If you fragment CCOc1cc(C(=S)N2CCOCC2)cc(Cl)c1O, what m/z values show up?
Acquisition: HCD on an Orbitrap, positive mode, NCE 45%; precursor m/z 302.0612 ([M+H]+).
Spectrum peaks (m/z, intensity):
Strong, over 30%: 214.993, 186.961, 62.018
Medium, 5 to 30%: 86.005, 130.032, 88.075, 46.995, 79.021
Weak, up to 5%: 149.012, 61.010, 57.070
